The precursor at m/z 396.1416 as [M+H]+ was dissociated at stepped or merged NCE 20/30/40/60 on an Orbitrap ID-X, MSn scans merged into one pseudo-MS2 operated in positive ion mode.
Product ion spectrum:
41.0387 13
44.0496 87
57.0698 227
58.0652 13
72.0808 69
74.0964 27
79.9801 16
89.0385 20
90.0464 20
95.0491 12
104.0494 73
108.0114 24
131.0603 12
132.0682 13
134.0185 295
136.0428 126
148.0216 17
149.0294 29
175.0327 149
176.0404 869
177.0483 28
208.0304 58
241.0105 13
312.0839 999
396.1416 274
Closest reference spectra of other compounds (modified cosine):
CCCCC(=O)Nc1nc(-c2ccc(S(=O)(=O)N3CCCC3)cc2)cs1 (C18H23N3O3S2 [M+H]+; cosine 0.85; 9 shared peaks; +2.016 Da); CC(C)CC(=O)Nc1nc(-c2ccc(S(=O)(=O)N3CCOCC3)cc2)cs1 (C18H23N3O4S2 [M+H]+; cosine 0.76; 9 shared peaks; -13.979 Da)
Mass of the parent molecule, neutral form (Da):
395.1337
What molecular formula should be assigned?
C18H25N3O3S2
Fragment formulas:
312.0839 C13H18N3O2S2+, 176.0404 C9H8N2S+, 175.0327 C9H7N2S+, 136.0428 C4H10NO2S+, 72.0808 C4H10N+, 57.0698 C4H9+, 44.0496 C2H6N+
What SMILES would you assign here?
O=C(Nc1nc(-c2ccc(S(=O)(=O)N(CC)CC)cc2)cs1)C(C)CC
Compound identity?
FASN-IN-1
